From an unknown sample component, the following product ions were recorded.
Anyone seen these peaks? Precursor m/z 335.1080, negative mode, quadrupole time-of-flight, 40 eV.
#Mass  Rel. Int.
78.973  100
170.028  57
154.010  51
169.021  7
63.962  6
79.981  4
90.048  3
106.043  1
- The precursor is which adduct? [M-H]-
- What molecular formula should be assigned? C16H20N2O4S
- Molecule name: 2,4,5-trimethyl-N-[2-(4-sulfamoylphenyl)ethyl]furan-3-carboxamide
- Any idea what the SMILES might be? Cc1oc(C)c(C(=O)NCCc2ccc(S(N)(=O)=O)cc2)c1C
